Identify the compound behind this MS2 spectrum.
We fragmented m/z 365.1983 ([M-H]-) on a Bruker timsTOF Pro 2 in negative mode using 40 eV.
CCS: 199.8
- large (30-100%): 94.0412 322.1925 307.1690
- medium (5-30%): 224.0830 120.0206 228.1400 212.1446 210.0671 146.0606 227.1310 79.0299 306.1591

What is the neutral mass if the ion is [M-H]-? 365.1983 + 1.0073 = 366.2056 Da.
Only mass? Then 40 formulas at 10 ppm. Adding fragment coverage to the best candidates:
C21H26N4O2 0.0 ppm, 100%
C19H31N2O3P -4.5 ppm, 98%
C20H31ClN2O2 -5.0 ppm, 98%
Under C21H26N4O2, m/z 306.1591 reads as C19H20N3O-; under C19H31N2O3P it has no valid formula.
Top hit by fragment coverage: C21H26N4O2 [0.0 ppm, RDBE 11]
So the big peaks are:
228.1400 C15H18NO-, loss of C6H7N3O
224.0830 C13H10N3O-, loss of C8H15NO
212.1446 C15H18N-, loss of C6H7N3O2
210.0671 C12H8N3O-, loss of C9H17NO
146.0606 C9H8NO-, loss of C12H17N3O
120.0206 C5H2N3O-, loss of C16H23NO
94.0412 C4H4N3-, loss of C17H21NO2
Structural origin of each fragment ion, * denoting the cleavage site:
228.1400 *Oc1ccc2c(c1)CN(*)C(C1CCCCC1)C2
212.1446 *c1ccc2c(c1)CN(*)C(C1CCCCC1)C2
120.0206 *C(=O)Nc1ccncn1
94.0412 *Nc1ccncn1
Our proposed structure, COc1ccc2c(c1)CN(C(=O)Nc1ccncn1)C(C1CCCCC1)C2, matches the formula C21H26N4O2.
Stereochemistry: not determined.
